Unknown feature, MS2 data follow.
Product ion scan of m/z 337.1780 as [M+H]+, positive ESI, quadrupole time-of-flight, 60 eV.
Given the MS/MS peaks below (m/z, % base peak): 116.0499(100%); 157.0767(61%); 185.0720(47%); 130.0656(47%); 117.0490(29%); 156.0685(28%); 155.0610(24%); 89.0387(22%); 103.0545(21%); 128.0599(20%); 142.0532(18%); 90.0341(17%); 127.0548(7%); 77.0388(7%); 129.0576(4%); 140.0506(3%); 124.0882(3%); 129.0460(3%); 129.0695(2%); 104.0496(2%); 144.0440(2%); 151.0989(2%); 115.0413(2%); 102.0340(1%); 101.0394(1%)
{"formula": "C18H20N6O", "smiles": "CCc1nnc2n1CCN(C(=O)c1ccc(-n3ccc(C)n3)cc1)C2"}
